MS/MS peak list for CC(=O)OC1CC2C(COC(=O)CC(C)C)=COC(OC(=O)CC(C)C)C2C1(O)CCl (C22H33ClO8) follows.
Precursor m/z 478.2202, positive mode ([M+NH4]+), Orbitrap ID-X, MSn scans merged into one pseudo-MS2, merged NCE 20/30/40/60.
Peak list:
+, up to 5% at m/z 51.023 [C4H3+] / 91.054 [C7H7+] / 95.049 [C6H7O+] / 115.054 / 119.049 [C8H7O+] / 179.071 [C10H11O3+] / 274.085.
++, 5 to 30% at m/z 43.018 [C2H3O+] / 57.070 [C4H9+] / 77.039 [C6H5+] / 79.054 [C6H7+] / 103.054 / 133.065 [C9H9O+] / 151.075 [C9H11O2+] / 161.060 [C10H9O2+] / 169.042 [C9H10ClO+] / 197.037 [C10H10ClO2+] / 215.047 [C10H12ClO3+].
+++, over 30% at m/z 105.070 [C8H9+] / 257.058 [C12H14ClO4+].
